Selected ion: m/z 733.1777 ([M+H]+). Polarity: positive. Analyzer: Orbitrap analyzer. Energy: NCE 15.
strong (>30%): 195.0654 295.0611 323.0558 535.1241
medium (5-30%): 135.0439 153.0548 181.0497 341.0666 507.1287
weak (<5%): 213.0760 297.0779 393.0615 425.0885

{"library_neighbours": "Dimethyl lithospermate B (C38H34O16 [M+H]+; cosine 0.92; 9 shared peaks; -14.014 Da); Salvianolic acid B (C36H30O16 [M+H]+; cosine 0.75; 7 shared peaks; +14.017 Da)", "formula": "C37H32O16", "fragments": "535.1241 C28H23O11+; 507.1287 C27H23O10+; 323.0558 C18H11O6+; 295.0611 C17H11O5+; 195.0654 C10H11O4+", "rdbe": "22", "class": "2-arylbenzofuran flavonoids", "name": "9'-Methyl lithospermate B", "smiles": "COC(=O)C(Cc1ccc(O)c(O)c1)OC(=O)C=Cc1ccc(O)c2c1C(C(=O)OC(Cc1ccc(O)c(O)c1)C(=O)O)C(c1ccc(O)c(O)c1)O2"}
